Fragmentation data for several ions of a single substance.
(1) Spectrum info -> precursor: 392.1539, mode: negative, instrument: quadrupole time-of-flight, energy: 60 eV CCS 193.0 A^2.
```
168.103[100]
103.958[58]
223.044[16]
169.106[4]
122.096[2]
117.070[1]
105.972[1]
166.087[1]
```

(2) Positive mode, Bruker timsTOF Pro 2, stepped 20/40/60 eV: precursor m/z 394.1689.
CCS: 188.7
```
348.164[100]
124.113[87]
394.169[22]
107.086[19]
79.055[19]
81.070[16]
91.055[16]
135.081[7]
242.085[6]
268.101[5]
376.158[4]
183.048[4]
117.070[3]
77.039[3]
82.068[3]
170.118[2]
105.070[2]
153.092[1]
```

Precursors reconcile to 393.1612 from 392.1539 as [M-H]-; 393.1616 from 394.1689 as [M+H]+.
Top-ranked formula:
C20H27NO5S
Formula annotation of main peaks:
from the [M-H]- precursor, 223.044 C11H11O3S-; 168.103 C9H14NO2-; 103.958 C2O3S-
Predicted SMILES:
C(CCS(=O)(=O)CC(=O)N1C(C(=O)O)CC2CCCCC21)c1ccccc1
